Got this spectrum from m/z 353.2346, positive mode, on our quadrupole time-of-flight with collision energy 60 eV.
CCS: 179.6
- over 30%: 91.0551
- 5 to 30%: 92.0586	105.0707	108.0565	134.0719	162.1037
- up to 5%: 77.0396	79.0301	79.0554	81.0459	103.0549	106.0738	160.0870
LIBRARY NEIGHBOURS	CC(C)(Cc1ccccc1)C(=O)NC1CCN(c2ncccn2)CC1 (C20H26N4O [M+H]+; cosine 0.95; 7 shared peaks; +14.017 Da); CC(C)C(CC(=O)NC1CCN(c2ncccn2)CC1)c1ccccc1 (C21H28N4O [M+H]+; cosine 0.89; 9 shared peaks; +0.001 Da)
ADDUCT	[M+H]+
FORMULA	C21H28N4O
FRAGMENTS	162.1037 C9H12N3+, 134.0719 C7H8N3+, 108.0565 C5H6N3+, 105.0707 C8H9+, 91.0551 C7H7+
DIAGNOSTIC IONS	91.0551 = benzyl/tropylium
RDBE	10
SMILES	c1cccc(CC(C(=O)NC2CCN(c3ncccn3)CC2)C(C)C)c1
